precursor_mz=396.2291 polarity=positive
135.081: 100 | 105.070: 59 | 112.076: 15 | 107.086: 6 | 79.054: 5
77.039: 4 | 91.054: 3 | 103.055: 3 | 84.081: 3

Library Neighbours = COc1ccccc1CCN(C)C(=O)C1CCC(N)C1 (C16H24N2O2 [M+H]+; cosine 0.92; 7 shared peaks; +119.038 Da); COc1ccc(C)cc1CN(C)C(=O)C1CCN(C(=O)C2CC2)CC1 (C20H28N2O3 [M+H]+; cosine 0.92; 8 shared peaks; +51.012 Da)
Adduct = [M+H]+
Neutral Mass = 395.2209
Formula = C23H29N3O3
Precursor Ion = C23H30N3O3+
Diagnostic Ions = 91.054 = benzyl/tropylium, 84.081 = tetrahydropyridinium (piperidine type), 77.039 = phenyl
Name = N4-benzyl-N1-[(2-methoxy-4-methylphenyl)methyl]piperidine-1,4-dicarboxamide
Smiles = COc1cc(C)ccc1CNC(=O)N1CCC(C(=O)NCc2ccccc2)CC1
Instrument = Bruker timsTOF Pro 2
Collision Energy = 40 eV
Ccs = 197.0
